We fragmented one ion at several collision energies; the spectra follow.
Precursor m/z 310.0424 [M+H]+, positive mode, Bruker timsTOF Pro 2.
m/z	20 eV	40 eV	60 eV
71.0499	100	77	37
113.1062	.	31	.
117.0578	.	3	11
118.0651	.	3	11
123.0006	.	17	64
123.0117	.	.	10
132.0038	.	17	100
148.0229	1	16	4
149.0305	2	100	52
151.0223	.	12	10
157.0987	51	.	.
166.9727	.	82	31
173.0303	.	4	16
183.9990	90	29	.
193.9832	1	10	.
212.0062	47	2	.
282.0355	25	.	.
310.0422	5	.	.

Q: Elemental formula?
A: C13H12ClN3O2S
Q: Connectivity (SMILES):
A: c1(-c2nnsc2Cl)cccc(NC(=O)C2CCCO2)c1
